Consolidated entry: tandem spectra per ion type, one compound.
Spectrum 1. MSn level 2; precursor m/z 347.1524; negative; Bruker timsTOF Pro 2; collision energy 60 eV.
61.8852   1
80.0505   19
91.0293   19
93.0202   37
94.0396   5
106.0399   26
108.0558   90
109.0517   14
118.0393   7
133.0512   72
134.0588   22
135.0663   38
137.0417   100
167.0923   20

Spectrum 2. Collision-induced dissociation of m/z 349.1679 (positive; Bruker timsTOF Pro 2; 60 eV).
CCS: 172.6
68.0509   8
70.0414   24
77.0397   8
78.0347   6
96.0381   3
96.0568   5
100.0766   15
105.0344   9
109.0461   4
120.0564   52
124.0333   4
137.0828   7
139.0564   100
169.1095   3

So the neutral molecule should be 348.1597 from 347.1524 as [M-H]-; 348.1606 from 349.1679 as [M+H]+.
- Neutral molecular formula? C17H21FN4O3
- Give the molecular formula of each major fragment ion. from the [M-H]- precursor, 137.0417 C8H6FO-, 135.0663 C6H7N4-, 133.0512 C6H5N4-, 108.0558 C5H6N3-, 93.0202 C3HN4-
- Report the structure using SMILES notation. O(C)c1ccc(CCC(=O)N2CC(OC)CC2c2ncn[nH]2)cc1F
- What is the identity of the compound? 3-(3-fluoro-4-methoxyphenyl)-1-[(2S,4R)-4-methoxy-2-(1H-1,2,4-triazol-5-yl)pyrrolidin-1-yl]propan-1-one
